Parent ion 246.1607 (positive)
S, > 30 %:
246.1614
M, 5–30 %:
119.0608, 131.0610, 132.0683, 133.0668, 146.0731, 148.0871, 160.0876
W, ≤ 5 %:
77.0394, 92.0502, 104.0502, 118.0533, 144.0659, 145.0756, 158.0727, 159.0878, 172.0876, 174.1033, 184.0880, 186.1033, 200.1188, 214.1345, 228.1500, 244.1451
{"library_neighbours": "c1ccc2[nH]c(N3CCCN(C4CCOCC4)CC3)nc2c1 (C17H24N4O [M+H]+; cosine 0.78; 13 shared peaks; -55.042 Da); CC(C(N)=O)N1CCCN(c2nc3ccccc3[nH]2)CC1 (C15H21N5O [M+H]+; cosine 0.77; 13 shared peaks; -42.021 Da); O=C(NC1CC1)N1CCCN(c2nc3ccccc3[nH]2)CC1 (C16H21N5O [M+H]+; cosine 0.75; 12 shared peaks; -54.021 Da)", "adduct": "[M+H]+", "formula": "C14H19N3O", "smiles": "Cn1c(N2CCC(CO)CC2)nc2ccccc21", "instrument": "Bruker timsTOF Pro 2", "collision_energy": "20/40/60 eV combined", "ccs": "157.9"}
